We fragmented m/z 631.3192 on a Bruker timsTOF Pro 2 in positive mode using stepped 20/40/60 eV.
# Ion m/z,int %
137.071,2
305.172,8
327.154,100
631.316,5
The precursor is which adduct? [2M+Na]+
Neutral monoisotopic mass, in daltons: 304.1648
Molecular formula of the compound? C14H20N6O2
Which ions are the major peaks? 327.154 C14H20N6NaO2+
IHD? 8
What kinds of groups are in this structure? amide, methoxy, pyrrolidine, imidazole
SMILES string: CC(C)n1cnc(C(=O)N2CC(OC)CC2c2ncn[nH]2)c1
Identity: 5-[(2S,4R)-4-methoxy-1-[1-(propan-2-yl)-1H-imidazole-4-carbonyl]pyrrolidin-2-yl]-1H-1,2,4-triazole
